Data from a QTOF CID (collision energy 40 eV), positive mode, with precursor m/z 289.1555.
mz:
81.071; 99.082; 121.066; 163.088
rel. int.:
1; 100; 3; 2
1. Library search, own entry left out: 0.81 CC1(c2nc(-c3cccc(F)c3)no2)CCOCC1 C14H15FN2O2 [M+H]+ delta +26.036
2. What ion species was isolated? [M+H]+
3. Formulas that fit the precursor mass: C8H22ClFN6O2 (+1.9 ppm), C7H22FN6O3P (+2.5 ppm), C16H20N2O3 (+2.9 ppm), C15H25ClO3 (-3.5 ppm); 21 CHNOPSFCl formulas within 10 ppm
4. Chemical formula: C16H20N2O3
5. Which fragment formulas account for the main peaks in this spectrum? 99.082 C6H11O+
6. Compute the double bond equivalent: 8
7. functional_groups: methoxy, benzene ring
8. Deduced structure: COc1cc(C)cc(-c2noc(C3(C)CCCCO3)n2)c1
